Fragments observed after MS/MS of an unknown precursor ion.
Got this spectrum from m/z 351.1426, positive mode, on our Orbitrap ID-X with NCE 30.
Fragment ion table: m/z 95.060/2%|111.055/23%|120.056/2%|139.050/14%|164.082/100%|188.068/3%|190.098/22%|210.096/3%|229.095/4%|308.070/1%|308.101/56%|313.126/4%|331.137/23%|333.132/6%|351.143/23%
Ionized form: [M+H]+. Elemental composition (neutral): C17H17F3N4O. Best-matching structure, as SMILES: Cc1cncc(C(=O)N2CCN(c3cccc(C(F)(F)F)c3)CC2)n1.
